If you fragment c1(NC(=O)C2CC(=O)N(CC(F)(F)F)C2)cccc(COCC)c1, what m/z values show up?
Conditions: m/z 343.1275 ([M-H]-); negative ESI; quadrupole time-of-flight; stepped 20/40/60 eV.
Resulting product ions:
above 30% of base peak: 204.103	232.098	343.128. 5-30%: 106.067	112.021	140.015	150.093	160.022	180.027	323.122. below 5%: 103.995	158.061.
Ion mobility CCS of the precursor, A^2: 184.4
